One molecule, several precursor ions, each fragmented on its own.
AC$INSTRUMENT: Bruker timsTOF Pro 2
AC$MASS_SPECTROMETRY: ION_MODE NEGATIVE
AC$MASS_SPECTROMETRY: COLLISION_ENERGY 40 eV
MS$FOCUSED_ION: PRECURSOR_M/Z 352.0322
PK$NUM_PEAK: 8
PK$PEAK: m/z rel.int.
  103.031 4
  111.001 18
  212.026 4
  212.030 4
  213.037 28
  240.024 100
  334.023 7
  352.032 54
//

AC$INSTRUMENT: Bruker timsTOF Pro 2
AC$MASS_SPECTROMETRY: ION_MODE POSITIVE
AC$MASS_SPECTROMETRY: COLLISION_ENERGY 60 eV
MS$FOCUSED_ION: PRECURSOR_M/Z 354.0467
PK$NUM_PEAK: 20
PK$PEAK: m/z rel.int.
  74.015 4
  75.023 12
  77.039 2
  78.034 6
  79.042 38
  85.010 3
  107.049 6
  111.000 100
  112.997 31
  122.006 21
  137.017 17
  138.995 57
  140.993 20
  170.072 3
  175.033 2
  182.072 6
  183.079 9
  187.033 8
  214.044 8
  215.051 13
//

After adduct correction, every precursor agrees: 353.0395 from 352.0322 as [M-H]-; 353.0394 from 354.0467 as [M+H]+.
Formula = C18H12ClN3OS
Fragments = from the [M-H]- precursor, 334.023 C18H9ClN3S-, 240.024 C12H6N3OS-, 111.001 C6H4Cl-
Smiles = O=C(Nc1c(-c2cccs2)nc2ccccn12)c1ccc(Cl)cc1
